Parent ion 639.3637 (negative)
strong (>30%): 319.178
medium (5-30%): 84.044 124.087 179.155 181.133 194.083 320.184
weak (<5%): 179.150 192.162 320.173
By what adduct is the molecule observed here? [2M-H]-. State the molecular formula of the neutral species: C16H24N4O3. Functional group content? carboxylic acid; amide. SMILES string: CC(C)(C)c1cn(C2CC(C(=O)O)CC2NC(=O)C2CC2)nn1. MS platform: Bruker timsTOF Pro 2. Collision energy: 60 eV. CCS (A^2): 251.6.
